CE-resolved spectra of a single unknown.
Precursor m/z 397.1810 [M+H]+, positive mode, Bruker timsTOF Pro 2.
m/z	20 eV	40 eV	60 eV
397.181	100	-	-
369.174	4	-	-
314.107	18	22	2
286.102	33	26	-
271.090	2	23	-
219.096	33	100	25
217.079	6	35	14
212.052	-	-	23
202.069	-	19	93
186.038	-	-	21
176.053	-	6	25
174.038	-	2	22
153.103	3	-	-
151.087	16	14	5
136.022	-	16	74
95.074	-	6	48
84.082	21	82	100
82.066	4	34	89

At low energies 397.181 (C20H25N6OS+) dominates the spectrum; 84.082 (C5H10N+) does so at high energies.
- Give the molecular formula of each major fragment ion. 314.107 C15H16N5OS+; 219.096 C12H15N2S+; 217.079 C12H13N2S+; 202.069 C12H12NS+; 186.038 C11H8NS+; 176.053 C10H10NS+; 174.038 C10H8NS+; 136.022 C7H6NS+
- Which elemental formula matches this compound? C20H24N6OS
- Suggested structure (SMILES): O=C(c1cn(C2CCNCC2)nn1)N1CCC(c2nc3ccccc3s2)CC1
